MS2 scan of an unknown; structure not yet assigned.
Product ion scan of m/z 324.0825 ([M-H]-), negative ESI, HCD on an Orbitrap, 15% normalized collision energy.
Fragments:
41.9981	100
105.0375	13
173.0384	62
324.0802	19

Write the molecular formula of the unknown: C14H16FN3O3S
Candidate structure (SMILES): CCOCCSc1nnc(CNC(=O)c2ccc(F)cc2)o1
